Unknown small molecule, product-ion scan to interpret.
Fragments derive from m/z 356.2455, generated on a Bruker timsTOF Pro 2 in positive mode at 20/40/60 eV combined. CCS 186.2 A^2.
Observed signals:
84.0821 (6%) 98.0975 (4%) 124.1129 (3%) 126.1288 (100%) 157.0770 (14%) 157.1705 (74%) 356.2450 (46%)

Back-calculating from [M+H]+, 356.2455 - 1.0073 yields a neutral mass of 355.2382 Da.
The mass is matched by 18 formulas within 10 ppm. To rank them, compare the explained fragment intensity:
C20H29N5O +2.9 ppm, 100%
C17H30FN5O2 -0.4 ppm, 93%
C18H34N3O2P -1.8 ppm, 93%
C19H34ClN3O -2.3 ppm, 93%
C15H29F4N5 +6.5 ppm, 93%
Most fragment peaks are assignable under C20H29N5O, so it is kept (+2.9 ppm, RDBE 9).
Fragment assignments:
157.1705 C9H21N2+, loss of C11H9N3O
157.0770 C10H9N2+, loss of C10H21N3O
126.1288 C8H16N+, loss of C12H14N4O
98.0975 C6H12N+, loss of C14H18N4O
84.0821 C5H10N+, loss of C15H20N4O; tetrahydropyridinium (piperidine type)
Here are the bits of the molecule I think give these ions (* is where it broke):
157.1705 *N(C)C1CCN(CCC)CC1
157.0770 *Cc1ccc(-n2cccn2)cc1
126.1288 *C1CCN(CCC)CC1
What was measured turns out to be CCCN1CCC(N(C)C(=O)NCc2ccc(-n3cccn3)cc2)CC1, i.e. C20H29N5O.
